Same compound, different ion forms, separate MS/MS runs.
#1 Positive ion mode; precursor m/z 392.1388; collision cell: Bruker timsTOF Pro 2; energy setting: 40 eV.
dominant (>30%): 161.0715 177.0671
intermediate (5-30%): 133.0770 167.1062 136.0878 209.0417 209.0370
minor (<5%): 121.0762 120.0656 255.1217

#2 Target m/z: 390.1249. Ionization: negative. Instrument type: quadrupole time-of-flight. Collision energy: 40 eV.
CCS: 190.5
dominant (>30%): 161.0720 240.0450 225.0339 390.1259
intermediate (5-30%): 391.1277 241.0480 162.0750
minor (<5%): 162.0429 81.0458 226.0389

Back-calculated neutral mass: 391.1315 from 392.1388 as [M+H]+; 391.1322 from 390.1249 as [M-H]-.
1. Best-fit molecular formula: C17H21N5O4S
2. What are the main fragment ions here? from the [M-H]- precursor, 240.0450 C9H10N3O3S-, 225.0339 C9H9N2O3S-, 161.0720 C9H9N2O-
3. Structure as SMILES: n1(C)c(=O)n(C)c2cc(S(=O)(=O)NC3CCOC3c3cnn(C)c3)ccc21
